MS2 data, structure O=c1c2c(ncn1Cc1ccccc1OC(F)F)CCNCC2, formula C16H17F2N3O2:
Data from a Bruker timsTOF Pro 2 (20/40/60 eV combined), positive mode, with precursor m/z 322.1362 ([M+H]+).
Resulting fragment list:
83.030 12
91.055 5
107.050 4
109.045 100
137.071 29
157.046 42
176.082 3
282.124 5
293.110 20
302.130 7
322.137 53
Ion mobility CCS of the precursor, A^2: 169.6
